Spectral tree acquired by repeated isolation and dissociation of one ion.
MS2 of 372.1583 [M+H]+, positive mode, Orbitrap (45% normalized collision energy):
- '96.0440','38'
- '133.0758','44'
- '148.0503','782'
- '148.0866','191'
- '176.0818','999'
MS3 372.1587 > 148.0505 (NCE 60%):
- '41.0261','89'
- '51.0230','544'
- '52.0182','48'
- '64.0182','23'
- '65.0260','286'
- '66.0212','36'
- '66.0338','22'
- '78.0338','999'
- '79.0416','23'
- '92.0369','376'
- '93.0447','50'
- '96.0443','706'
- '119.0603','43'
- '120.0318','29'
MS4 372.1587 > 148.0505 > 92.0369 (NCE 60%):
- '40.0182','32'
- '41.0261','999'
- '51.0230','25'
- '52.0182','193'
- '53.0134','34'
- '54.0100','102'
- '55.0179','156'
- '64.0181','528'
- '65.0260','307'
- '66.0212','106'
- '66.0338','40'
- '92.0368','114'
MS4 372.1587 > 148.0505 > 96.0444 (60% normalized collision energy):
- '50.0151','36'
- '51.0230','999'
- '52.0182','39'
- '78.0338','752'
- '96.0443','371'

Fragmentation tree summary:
C19H23ClN5O+ -(C12H17ClN2)-> C7H6N3O+ -(C2N2)-> C5H6NO+
formula: C19H22ClN5O
smiles: O=c1n(CCCN2CCN(c3cccc(Cl)c3)CC2)nc2ccccn12
name: trazodone
